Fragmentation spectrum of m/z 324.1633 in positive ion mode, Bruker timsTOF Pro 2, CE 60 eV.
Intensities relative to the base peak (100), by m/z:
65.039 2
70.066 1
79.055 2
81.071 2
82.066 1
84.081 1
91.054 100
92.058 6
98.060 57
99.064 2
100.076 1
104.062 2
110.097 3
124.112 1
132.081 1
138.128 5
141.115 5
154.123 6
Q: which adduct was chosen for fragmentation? [M+H]+. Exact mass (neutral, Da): 323.1555. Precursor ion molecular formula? C17H26NO3S+. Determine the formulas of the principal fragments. 154.123 C9H16NO+; 141.115 C8H15NO+; 138.128 C9H16N+; 98.060 C5H8NO+; 91.054 C7H7+. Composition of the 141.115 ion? C8H15NO+. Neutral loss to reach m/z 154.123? C8H10O2S. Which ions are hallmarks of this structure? 91.054 = benzyl/tropylium. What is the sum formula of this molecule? C17H25NO3S. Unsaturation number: 6. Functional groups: sulfone, tertiary amine, benzene ring, morpholine. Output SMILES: O=S(=O)(CCN1CCOC2CCCCC21)Cc1ccccc1. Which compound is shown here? 4-(2-phenylmethanesulfonylethyl)-octahydro-2H-1,4-benzoxazine.
